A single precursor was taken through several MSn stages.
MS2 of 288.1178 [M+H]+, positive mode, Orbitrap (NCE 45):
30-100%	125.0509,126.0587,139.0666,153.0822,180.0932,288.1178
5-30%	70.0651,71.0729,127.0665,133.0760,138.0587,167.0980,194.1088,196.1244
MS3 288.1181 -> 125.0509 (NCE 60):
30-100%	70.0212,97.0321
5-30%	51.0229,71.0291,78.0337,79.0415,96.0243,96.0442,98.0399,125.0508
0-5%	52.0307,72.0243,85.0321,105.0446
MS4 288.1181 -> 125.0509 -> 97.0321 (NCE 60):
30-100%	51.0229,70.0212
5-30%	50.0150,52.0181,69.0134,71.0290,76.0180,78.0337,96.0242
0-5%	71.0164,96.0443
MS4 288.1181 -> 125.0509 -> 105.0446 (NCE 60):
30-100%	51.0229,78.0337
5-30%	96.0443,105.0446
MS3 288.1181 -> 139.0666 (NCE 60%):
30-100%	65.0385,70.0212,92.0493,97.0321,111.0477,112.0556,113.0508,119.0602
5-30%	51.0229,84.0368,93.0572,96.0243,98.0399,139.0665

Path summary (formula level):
C12H19FN3O2S+ -(C6H13NO2S)-> C6H6FN2+ -(CH2N)-> C5H4FN+
C12H19FN3O2S+ -(C6H13NO2S)-> C6H6FN2+ -(FH)-> C6H5N2+
C12H19FN3O2S+ -(C5H11NO2S)-> C7H8FN2+
FORMULA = C12H18FN3O2S
SMILES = CCS(=O)(=O)N1CCN(c2ccncc2F)C(C)C1
